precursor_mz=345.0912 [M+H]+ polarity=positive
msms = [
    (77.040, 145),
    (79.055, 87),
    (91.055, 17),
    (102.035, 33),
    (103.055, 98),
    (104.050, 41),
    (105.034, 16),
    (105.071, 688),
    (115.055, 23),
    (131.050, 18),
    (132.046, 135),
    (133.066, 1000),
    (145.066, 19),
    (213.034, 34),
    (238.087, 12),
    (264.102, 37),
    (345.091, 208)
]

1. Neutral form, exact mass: 344.0831
2. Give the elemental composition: C17H16N2O4S
3. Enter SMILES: O=S(=O)(Cc1noc2ccccc12)NC1COc2ccccc2C1
4. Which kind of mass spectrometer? Bruker timsTOF Pro 2
5. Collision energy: stepped 20/40/60 eV
6. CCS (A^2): 171.0
